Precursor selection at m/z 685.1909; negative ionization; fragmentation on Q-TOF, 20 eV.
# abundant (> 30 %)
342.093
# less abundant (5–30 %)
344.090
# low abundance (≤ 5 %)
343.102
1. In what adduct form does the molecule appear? [2M-H]-
2. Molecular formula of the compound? C16H19ClFNO4
